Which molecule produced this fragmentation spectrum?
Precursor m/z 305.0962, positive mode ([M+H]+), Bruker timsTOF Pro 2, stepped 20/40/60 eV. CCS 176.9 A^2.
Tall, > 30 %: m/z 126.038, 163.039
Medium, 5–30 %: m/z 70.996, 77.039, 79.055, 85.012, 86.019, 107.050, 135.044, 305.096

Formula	C15H16N2O3S
Smiles	Cc1cc(C(=O)O)cc(C(=O)NCc2nc(C)c(C)s2)c1
